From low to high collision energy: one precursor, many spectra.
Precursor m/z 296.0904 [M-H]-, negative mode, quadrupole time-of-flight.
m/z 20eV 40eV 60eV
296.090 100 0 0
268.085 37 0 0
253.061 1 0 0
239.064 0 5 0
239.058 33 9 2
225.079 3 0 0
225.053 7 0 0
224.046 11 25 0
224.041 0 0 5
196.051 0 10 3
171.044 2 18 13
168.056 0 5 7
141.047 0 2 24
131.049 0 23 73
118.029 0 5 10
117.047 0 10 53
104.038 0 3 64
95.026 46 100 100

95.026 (C4H3N2O-) becomes the base peak at high energy, while 296.090 (C13H10N7O2-) holds that role at low energy.
Question: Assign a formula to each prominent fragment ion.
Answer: 95.026 C4H3N2O-
Question: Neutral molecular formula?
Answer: C13H11N7O2
Question: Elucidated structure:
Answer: Cn1nnnc1-c1cccc(NC(=O)c2ccc(=O)[nH]n2)c1
Question: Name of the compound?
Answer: N-[3-(1-methyl-1H-1,2,3,4-tetrazol-5-yl)phenyl]-6-oxo-1,6-dihydropyridazine-3-carboxamide
